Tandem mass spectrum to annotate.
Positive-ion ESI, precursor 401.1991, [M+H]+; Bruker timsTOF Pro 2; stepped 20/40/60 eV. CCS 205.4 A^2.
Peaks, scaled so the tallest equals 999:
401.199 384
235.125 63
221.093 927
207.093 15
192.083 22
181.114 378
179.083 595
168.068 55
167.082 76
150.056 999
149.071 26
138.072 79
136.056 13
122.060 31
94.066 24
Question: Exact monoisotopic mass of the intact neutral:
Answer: 400.1911
Question: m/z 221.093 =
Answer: C11H13N2O3+
Question: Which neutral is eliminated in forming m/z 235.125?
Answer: C8H10N2O2
Question: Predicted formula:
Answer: C21H25FN4O3
Question: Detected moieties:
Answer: amide, aniline nitrogen, benzene ring, piperazine, aryl fluoride
Question: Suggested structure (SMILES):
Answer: O=C(NCCC(=O)N1CCN(c2ccc(F)cc2)CC1)c1coc(CC2CC2)n1
